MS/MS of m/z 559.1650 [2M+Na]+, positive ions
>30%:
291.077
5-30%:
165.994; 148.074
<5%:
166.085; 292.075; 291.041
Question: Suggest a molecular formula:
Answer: C12H16N2O3S
Question: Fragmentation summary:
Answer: 291.077 C12H16N2NaO3S+; 166.085 C7H13NNaO2+; 148.074 C7H11NNaO+
Question: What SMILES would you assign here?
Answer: O=C(O)CC1CCCCN1C(=O)Cc1cscn1
Question: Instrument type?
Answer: Bruker timsTOF Pro 2
Question: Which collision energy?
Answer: 40 eV
Question: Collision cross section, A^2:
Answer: 219.0
